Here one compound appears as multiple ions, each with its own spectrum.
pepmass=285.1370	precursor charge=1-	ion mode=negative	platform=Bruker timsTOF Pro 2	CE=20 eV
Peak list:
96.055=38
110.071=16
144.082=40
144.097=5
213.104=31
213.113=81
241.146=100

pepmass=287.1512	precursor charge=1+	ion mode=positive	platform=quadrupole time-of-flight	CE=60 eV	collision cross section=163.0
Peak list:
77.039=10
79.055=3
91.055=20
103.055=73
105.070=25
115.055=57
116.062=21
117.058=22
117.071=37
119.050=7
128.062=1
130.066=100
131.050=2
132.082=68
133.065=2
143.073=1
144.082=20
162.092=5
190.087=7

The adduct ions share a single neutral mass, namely 286.1443 from 285.1370 as [M-H]-; 286.1439 from 287.1512 as [M+H]+.
Elemental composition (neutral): C15H18N4O2. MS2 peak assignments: from the [M-H]- precursor, 241.146 C14H17N4-; 213.113 C12H13N4-; 144.082 C10H10N-; 96.055 C4H6N3-. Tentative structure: c1(CN2Cc3ccccc3C(C(=O)O)C2)ncnn1CC.
